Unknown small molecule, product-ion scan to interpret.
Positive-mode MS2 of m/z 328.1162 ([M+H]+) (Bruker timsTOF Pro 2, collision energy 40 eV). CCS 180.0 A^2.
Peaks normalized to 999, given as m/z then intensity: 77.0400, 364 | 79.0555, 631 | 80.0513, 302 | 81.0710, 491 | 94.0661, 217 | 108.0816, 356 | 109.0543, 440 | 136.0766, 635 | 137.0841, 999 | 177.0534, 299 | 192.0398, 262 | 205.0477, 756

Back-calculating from [M+H]+, 328.1162 - 1.0073 yields a neutral mass of 327.1089 Da.
With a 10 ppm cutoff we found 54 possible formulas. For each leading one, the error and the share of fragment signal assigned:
C11H14FN7O4 -0.6 ppm, 91%
C13H17F4NO4 -1.4 ppm, 91%
C16H16F3NO3 +2.1 ppm, 91%
Tie-break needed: C16H16F3NO3 = C11H14FN7O4 on fragment coverage. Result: C16H16F3NO3 (+2.1 ppm, RDBE 8).
Product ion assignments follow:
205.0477 C9H8F3O2+, loss of C7H9NO
192.0398 C8H7F3O2+, loss of C8H10NO
177.0534 C8H8F3O+, loss of C8H9NO2
81.0710 C6H9+, loss of C10H8F3NO3
Fragment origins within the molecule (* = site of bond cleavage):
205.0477 *COc1ccc(OCC(F)(F)F)cc1
192.0398 *Oc1ccc(OCC(F)(F)F)cc1
177.0534 *c1ccc(OCC(F)(F)F)cc1
The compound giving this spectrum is 3-{[4-(2,2,2-trifluoroethoxy)phenoxy]methyl}-4,5,6,7-tetrahydro-1,2-benzoxazole, C16H16F3NO3, SMILES FC(F)(F)COc1ccc(OCc2noc3c2CCCC3)cc1.
